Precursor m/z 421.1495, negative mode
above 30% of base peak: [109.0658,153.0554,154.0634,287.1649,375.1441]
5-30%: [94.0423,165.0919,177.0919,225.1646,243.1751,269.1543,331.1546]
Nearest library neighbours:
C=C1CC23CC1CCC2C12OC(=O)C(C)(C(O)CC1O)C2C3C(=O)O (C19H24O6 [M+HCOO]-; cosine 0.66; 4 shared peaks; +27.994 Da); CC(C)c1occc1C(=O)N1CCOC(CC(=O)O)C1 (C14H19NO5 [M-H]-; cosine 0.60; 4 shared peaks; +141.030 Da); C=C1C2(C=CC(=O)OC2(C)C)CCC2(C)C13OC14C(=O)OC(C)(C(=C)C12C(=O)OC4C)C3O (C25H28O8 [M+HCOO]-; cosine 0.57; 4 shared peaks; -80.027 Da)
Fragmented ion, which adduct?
[M+HCOO]-
Formulas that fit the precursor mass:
C20H24O7 (-2.4 ppm), C16H26ClFN4OS (+3.5 ppm), C12H16F4N10 (+4.6 ppm), C15H27F3O5S (-4.9 ppm); 55 CHNOPSFCl formulas within 5 ppm
Formula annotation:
C20H24O7
What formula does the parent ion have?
C21H25O9-
List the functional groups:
carboxylic acid, lactone, alcohol
What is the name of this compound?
Demethoxydeacetoxypseudolaric acid b
SMILES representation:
CC(=CC=CC1(C)OC(=O)C23CC=C(C(=O)O)CCC2(O)C1CC3)C(=O)O
Instrument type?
Orbitrap ID-X, MSn scans merged into one pseudo-MS2
CE:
merged NCE 15/20/40/60
